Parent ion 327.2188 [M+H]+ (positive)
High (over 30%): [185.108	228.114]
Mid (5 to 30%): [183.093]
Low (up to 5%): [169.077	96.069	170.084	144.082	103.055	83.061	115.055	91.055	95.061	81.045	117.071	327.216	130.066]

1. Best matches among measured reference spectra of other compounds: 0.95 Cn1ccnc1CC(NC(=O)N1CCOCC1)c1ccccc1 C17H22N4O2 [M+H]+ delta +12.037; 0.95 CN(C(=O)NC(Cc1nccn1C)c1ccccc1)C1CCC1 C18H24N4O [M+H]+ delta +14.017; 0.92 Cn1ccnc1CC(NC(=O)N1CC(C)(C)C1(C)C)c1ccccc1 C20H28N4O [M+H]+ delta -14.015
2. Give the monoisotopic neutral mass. 326.2107
3. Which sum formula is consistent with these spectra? C19H26N4O
4. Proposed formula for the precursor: C19H27N4O+
5. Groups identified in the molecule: urea, benzene ring, imidazole
6. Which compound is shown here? 3-(cyclobutylmethyl)-3-methyl-1-[2-(1-methyl-1H-imidazol-2-yl)-1-phenylethyl]urea
7. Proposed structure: CN(CC1CCC1)C(=O)NC(Cc1nccn1C)c1ccccc1
8. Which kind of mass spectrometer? Bruker timsTOF Pro 2
9. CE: stepped 20/40/60 eV
10. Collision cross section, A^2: 183.6
